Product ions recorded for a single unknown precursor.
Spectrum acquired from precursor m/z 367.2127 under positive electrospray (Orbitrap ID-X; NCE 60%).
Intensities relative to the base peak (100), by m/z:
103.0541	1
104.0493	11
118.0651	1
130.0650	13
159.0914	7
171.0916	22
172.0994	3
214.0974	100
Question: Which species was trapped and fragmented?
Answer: [M+H]+
Question: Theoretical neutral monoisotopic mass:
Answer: 366.2056
Question: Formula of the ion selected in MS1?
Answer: C21H27N4O2+
Question: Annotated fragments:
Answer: 214.0974 C12H12N3O+, 171.0916 C11H11N2+, 130.0650 C9H8N+
Question: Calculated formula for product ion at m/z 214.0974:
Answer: C12H12N3O+
Question: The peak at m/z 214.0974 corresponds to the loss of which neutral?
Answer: C9H15NO
Question: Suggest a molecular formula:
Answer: C21H26N4O2
Question: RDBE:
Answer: 11
Question: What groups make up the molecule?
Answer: methoxy; urea; benzene ring; pyrrolidine; imidazole
Question: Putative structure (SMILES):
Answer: COC1C2CC3CN(C(=O)NCc4cnc(C)n4-c4ccccc4)C1C3C2
